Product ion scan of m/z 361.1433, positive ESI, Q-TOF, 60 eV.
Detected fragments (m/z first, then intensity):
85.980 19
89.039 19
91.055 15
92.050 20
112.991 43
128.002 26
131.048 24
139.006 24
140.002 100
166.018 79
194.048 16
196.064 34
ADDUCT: [M+H]+
FORMULA: C18H21ClN4O2
DIAGNOSTIC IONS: 91.055 = benzyl/tropylium
GROUPS: amide, methoxy, benzene ring, piperidine, pyrimidine, aryl chloride
SMILES: COCc1cccc(NC(=O)c2nc(N3CCCCC3)ncc2Cl)c1
